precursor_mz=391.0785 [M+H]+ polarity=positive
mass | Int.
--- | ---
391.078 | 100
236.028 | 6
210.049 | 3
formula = C18H16ClFN4OS
smiles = Cc1nc(Nc2ccc(F)cn2)sc1C(=O)NCCc1ccc(Cl)cc1
name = N-[2-(4-chlorophenyl)ethyl]-2-[(5-fluoropyridin-2-yl)amino]-4-methyl-1,3-thiazole-5-carboxamide
instrument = Orbitrap ID-X
collision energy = NCE 20%
